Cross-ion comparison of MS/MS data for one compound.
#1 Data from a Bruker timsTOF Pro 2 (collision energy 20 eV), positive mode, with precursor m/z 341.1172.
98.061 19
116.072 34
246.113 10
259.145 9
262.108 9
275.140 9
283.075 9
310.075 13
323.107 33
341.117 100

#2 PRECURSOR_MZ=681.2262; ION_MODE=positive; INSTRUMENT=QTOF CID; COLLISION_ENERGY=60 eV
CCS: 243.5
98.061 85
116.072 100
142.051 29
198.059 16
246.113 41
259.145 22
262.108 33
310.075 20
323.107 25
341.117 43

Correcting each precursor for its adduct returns 340.1099 from 341.1172 as [M+H]+, 340.1095 from 681.2262 as [2M+H]+.
- Assigned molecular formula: C15H20N2O5S
- What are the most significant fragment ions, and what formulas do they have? from the [2M+H]+ precursor, 341.117 C15H21N2O5S+; 246.113 C14H16NO3+; 142.051 C6H8NO3+; 116.072 C5H10NO2+; 98.061 C5H8NO+
- What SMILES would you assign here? OC(=O)C1CCN(C(=O)CCc2ccc(S(=O)(=O)NC)cc2)C1
